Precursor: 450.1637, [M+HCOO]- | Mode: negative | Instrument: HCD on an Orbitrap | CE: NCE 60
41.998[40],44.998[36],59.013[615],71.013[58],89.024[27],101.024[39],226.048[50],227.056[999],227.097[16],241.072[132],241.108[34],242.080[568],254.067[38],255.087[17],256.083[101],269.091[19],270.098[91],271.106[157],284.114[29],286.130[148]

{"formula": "C18H23N5O6", "rdbe": "10", "class": "Organoheterocyclic compounds > Pteridines and derivatives", "np_class": "Alkaloids / Pseudoalkaloids / pteridine alkaloids", "smiles": "Cc1cc2nc3c(=O)[nH]c(=O)nc-3n(CC(O)C(O)C(O)CO)c2cc1N(C)C", "name": "Roseoflavin"}
